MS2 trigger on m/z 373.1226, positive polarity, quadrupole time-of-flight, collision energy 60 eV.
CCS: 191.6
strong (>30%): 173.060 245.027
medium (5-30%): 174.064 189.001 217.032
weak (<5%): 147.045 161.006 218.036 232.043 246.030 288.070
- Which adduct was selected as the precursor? [M+H]+
- Monoisotopic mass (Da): 372.1144
- Looking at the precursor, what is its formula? C19H21N2O4S+
- MS2 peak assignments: 245.027 C13H9O3S+; 232.043 C12H10NO2S+; 217.032 C12H9O2S+; 189.001 C10H5O2S+
- Fragment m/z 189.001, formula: C10H5O2S+
- Which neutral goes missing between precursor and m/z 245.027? C6H12N2O
- Formula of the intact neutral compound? C19H20N2O4S
- What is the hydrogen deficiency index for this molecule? 11
- What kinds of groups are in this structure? amide; lactam; benzene ring; piperazine; thiophene
- In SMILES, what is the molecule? C1CN(C(=O)c2ccc(-c3ccc4c(c3)OCCO4)s2)C(C)(C)C(=O)N1
